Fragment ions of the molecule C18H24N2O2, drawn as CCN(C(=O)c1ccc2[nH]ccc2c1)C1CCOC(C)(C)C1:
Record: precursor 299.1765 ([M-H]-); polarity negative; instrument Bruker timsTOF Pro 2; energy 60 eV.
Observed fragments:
m/z|relative abundance
114.038|6
115.043|100
141.045|4
159.056|3
171.056|3
185.075|5
Collision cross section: 175.0
